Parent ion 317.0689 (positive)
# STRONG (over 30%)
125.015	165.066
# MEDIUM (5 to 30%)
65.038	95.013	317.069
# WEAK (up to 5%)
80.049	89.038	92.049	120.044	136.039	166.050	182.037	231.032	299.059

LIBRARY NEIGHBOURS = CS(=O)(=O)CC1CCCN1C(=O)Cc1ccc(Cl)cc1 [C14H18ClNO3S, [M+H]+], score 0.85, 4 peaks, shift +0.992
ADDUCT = [M+H]+
FORMULA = C16H13ClN2O3
PRECURSOR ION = C16H14ClN2O3+
FRAGMENTS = 165.066 C8H9N2O2+; 136.039 C7H6NO2+; 125.015 C7H6Cl+
SMILES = O=C(Cc1ccccc1Cl)NCc1cc(-c2ccco2)on1
INSTRUMENT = Orbitrap ID-X, MSn scans merged into one pseudo-MS2
COLLISION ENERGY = NCE 15/20/40/60 merged
